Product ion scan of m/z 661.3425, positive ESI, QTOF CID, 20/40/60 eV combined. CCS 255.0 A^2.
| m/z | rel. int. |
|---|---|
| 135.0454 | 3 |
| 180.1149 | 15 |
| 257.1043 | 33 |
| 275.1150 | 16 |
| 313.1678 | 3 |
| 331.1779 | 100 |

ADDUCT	[2M+H]+
NEUTRAL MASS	330.1692
FORMULA	C17H22N4O3
RDBE	9
SMILES	CCC(C)n1ncc(NC(=O)NCc2cccc(C(=O)O)c2)c1C
